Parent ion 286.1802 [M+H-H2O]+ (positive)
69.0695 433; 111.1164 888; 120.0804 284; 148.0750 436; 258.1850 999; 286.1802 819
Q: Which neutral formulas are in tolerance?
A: C18H25NO3 (+0.1 ppm), C12H26N5O2P (+3.6 ppm), C13H25F4NO2 (+4.4 ppm); 8 CHNOPSFCl formulas within 5 ppm
Q: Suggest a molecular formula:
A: C18H25NO3
Q: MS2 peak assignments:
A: 258.1850 C17H24NO+, 148.0750 C9H10NO+, 120.0804 C8H10N+, 111.1164 C8H15+, 69.0695 C5H9+
Q: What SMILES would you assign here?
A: Cc1ccc(NC(=O)C2CCC(C)(C(=O)O)C2(C)C)cc1C
Q: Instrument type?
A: Orbitrap ID-X
Q: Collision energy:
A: stepped or merged NCE 20/30/60
